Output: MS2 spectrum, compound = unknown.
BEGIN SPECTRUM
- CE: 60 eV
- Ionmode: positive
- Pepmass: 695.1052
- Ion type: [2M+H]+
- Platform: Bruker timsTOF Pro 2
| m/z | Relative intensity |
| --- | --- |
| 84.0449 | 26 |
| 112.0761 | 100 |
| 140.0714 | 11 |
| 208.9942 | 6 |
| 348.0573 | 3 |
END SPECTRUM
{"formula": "C16H14ClN3O2S", "smiles": "CCN1CC(c2nc(-c3sc4ccccc4c3Cl)no2)CC1=O"}
